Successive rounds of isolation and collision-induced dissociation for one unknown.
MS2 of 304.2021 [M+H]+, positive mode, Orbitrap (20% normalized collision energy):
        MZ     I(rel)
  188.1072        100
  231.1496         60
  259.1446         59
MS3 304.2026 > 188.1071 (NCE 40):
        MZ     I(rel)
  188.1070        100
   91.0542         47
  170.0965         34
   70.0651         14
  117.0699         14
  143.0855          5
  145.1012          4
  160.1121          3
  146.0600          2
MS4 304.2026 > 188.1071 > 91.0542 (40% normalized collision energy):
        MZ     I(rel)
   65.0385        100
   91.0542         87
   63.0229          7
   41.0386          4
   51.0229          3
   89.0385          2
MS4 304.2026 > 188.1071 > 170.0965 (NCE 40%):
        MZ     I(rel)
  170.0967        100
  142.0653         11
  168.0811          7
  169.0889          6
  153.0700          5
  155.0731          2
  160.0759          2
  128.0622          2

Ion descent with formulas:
C17H26N3O2+ -(C5H12N2O)-> C12H14NO+ -(C5H7NO)-> C7H7+
C17H26N3O2+ -(C5H12N2O)-> C12H14NO+ -(H2O)-> C12H12N+
1. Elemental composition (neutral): C17H25N3O2
2. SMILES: CC(NC(=O)N1CCCC1Cc1ccccc1)C(=O)N(C)C
